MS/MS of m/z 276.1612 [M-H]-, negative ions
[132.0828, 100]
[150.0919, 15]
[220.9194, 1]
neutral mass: 277.1678
candidate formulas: C16H23NO3 (+2.5 ppm), C11H24ClN5O (+5.6 ppm), C14H20FN5 (-6.5 ppm), C9H20FN7O2 (+8.0 ppm); 9 CHNOPSFCl formulas within 10 ppm
formula: C16H23NO3
smiles: Cc1cc(C)c(NC(=O)C2(O)CCCCC2)cc1CO
name: 1-hydroxy-N-[5-(hydroxymethyl)-2,4-dimethylphenyl]cyclohexane-1-carboxamide
instrument: Bruker timsTOF Pro 2
collision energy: 40 eV
ccs: 181.7
